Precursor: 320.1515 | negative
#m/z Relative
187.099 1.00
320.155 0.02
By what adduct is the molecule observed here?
[M-H]-
Neutral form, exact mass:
321.1590
Candidate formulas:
C18H19N5O (-0.6 ppm), C18H27NS2 (+0.9 ppm), C12H24ClF4N3 (-2.2 ppm), C12H23F4NO4 (+7.6 ppm); 26 CHNOPSFCl formulas within 10 ppm
Best-fit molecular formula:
C18H19N5O
Structure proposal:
N#Cc1nccnc1N1CCCC(CNC(=O)c2ccccc2)C1
Which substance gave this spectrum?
N-{[1-(3-cyanopyrazin-2-yl)piperidin-3-yl]methyl}benzamide
MS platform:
Bruker timsTOF Pro 2
Which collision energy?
20 eV
CCS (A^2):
182.1
